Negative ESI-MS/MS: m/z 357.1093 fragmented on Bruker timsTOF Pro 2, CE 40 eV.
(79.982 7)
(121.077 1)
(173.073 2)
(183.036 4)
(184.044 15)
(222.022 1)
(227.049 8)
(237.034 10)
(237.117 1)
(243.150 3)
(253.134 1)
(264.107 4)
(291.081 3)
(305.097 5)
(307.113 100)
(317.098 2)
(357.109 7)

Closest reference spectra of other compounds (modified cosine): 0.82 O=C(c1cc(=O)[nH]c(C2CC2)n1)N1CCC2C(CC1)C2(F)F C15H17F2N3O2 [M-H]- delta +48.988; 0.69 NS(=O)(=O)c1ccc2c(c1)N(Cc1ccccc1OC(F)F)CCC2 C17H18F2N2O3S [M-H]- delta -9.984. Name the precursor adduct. [M-H]-. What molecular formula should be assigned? C16H20F2N2O3S. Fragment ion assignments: 307.113 C15H19N2O3S-; 237.034 C10H9N2O3S-; 227.049 C9H11N2O3S-; 184.044 C8H10NO2S-; 79.982 H2NO2S-. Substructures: amide, sulfonamide, benzene ring, piperidine. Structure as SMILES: Cc1cc(S(N)(=O)=O)cc(C(=O)N2CCC3(C)C(C2)C3(F)F)c1C. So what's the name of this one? 3-{7,7-difluoro-6-methyl-3-azabicyclo[4.1.0]heptane-3-carbonyl}-4,5-dimethylbenzene-1-sulfonamide.
